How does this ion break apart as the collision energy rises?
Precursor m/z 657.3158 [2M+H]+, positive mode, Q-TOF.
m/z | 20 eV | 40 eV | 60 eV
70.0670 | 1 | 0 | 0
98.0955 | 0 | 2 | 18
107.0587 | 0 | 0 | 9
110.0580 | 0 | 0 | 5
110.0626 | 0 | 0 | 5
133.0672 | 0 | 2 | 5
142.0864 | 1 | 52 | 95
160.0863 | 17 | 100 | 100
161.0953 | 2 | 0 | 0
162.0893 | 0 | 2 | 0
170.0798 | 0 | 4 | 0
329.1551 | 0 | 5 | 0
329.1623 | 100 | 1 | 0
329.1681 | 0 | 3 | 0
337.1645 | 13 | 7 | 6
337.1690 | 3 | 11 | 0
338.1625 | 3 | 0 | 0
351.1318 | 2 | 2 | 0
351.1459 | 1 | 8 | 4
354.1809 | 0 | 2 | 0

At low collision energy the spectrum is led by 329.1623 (C17H21N4O3+); at high energy, 160.0863 (C9H10N3+) takes over.
FORMULA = C17H20N4O3
NAME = methyl N-(1-{[4-(1H-pyrazol-3-yl)phenyl]carbamoyl}cyclopentyl)carbamate
SMILES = COC(=O)NC1(C(=O)Nc2ccc(-c3cc[nH]n3)cc2)CCCC1
